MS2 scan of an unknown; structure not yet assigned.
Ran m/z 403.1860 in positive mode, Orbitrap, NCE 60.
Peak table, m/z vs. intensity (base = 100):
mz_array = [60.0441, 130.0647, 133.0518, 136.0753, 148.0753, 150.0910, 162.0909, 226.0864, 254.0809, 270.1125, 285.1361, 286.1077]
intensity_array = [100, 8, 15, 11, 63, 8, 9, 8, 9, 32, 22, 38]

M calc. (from [M+H]+): 403.1860 - 1.0073 = 402.1787 Da
5 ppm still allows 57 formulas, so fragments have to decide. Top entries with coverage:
C19H28F2N2O3S -0.4 ppm, 78%
C21H26N2O6 -0.9 ppm, 100%
C15H27N6O5P +1.7 ppm, 95%
C14H26N8O4S -2.6 ppm, 100%
C14H23FN8O5 +2.9 ppm, 98%
Parsimony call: C21H26N2O6 (-0.9 ppm, RDBE 10) beats C14H26N8O4S, which covers the fragments equally but needs more heteroatom kinds.
MS2 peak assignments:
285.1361 C17H19NO3+, loss of C4H8NO3
270.1125 C16H16NO3+, loss of C5H11NO3
150.0910 C9H12NO+, loss of C12H15NO5
148.0753 C9H10NO+, loss of C12H17NO5
133.0518 C8H7NO+, loss of C13H20NO5
130.0647 C9H8N+, loss of C12H19NO6
60.0441 C2H6NO+, loss of C19H21NO5
Hit: Ombrabulin, C21H26N2O6, COc1c(OC)cc(C=Cc2ccc(OC)c(NC(=O)C(N)CO)c2)cc1OC
Compound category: Phenylpropanoids and polyketides > Stilbenes
